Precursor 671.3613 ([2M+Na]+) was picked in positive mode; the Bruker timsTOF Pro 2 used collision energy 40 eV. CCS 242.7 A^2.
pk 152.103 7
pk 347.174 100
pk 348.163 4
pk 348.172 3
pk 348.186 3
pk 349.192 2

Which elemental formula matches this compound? C17H25FN2O3
Proposed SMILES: COc1cc(CCNC(=O)N2CCCC2C(C)(C)O)ccc1F
